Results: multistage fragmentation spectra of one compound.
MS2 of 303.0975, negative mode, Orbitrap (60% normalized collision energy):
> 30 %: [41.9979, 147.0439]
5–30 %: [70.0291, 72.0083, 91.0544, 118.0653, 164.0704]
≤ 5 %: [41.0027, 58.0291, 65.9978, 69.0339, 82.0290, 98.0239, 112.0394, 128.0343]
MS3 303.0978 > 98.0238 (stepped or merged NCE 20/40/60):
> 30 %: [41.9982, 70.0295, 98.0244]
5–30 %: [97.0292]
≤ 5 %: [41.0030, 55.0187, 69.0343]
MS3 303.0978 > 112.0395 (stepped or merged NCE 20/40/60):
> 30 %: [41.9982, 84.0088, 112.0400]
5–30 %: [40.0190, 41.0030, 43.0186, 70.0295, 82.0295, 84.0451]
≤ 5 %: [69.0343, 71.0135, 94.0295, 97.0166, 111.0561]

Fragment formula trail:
C15H15N2O5- -(C11H11NO3)-> C4H4NO2-
C15H15N2O5- -(C10H9NO3)-> C5H6NO2-
{"adduct": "[M-H]-", "formula": "C15H16N2O5", "smiles": "O=C(CCc1cc(=O)[nH]o1)NC(Cc1ccccc1)C(=O)O"}
